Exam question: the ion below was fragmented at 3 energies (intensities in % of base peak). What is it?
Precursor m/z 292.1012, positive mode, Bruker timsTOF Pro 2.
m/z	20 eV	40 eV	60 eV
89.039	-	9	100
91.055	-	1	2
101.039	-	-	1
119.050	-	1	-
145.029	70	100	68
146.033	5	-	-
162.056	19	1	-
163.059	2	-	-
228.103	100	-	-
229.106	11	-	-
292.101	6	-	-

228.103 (C14H14NO2+) dominates at low energy and 89.039 (C7H5+) at high energy.
ADDUCT	[M+H]+
FRAGMENTS	228.103 C14H14NO2+, 162.056 C9H8NO2+, 145.029 C9H5O2+, 89.039 C7H5+
FORMULA	C15H17NO3S
SMILES	CS(=O)C1(CNC(=O)c2cc3ccccc3o2)CCC1
